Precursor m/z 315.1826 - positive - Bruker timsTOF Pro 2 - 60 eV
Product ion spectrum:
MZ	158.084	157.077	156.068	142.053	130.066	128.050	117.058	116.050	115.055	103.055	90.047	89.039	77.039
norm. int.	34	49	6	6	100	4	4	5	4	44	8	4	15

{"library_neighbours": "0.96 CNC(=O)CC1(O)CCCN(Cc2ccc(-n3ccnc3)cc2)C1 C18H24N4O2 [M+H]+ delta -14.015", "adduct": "[M+H]+", "formula": "C17H22N4O2", "fragments": "158.084 C10H10N2+, 157.077 C10H9N2+, 130.066 C9H8N+, 103.055 C8H7+, 77.039 C6H5+", "diagnostic_ions": "77.039 = phenyl", "smiles": "c1cc(CN2CCCC(O)(CC(N)=O)C2)ccc1-n1ccnc1"}
